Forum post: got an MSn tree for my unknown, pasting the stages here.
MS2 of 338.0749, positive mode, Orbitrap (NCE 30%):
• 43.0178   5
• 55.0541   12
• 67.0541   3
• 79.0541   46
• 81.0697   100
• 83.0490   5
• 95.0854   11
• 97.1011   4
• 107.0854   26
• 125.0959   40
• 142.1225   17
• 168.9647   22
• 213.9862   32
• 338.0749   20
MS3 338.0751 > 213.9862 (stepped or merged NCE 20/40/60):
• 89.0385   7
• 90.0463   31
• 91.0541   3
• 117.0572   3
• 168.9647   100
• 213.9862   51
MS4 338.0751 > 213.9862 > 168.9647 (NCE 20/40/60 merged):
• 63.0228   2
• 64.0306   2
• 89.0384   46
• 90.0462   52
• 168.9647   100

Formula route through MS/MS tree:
C16H21BrNO2+ -(C8H12O)-> C8H9BrNO+ -(CH3NO)-> C7H6Br+
{"adduct": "[M+H]+", "formula": "C16H20BrNO2", "smiles": "O=C(Cc1ccc(Br)cc1)NC1CCC12CCOCC2"}
